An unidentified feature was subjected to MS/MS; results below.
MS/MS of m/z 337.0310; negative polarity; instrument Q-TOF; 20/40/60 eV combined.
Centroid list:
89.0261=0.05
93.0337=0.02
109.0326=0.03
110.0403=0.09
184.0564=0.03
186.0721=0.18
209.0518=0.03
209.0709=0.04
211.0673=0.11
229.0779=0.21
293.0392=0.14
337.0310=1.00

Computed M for [M-H]-: 337.0310 + 1.0073 = 338.0383
Formula: C14H11FN2O5S, +3.0 ppm, RDBE 10 (one of 124 candidates at 10 ppm).
Interpreting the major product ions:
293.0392 C13H10FN2O3S-, loss of carbon dioxide (CO2)
110.0403 C6H5FN-, loss of C8H5NO5S
Putative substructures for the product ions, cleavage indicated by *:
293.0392 *c1ccc(NS(=O)(=O)c2ccc(C(N)=O)cc2)cc1F
110.0403 *Nc1ccc(*)c(F)c1
Solution: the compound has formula C14H11FN2O5S and SMILES NC(=O)c1ccc(S(=O)(=O)Nc2ccc(C(=O)O)c(F)c2)cc1.
